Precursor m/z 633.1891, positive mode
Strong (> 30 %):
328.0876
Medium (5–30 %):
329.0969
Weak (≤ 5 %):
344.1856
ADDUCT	[2M+Na]+
FORMULA	C12H14F3N3O3
INSTRUMENT	Bruker timsTOF Pro 2
COLLISION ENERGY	20 eV
CCS	220.0
